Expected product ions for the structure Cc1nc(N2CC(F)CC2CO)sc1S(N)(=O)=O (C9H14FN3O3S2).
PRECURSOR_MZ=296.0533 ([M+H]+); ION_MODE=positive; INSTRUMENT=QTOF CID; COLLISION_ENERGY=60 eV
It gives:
+++, over 30%: m/z 80.050 98.007 107.061 124.022 151.033
++, 5 to 30%: m/z 70.996 136.022 137.024
CCS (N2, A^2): 162.3
